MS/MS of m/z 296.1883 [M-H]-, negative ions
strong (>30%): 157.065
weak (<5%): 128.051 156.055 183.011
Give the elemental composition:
C17H23N5
Identify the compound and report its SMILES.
c1ccc(C(NCC2CCN(C3CC3)C2)c2nnc[nH]2)cc1
Instrument:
Bruker timsTOF Pro 2
Energy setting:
40 eV
Collision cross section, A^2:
182.2
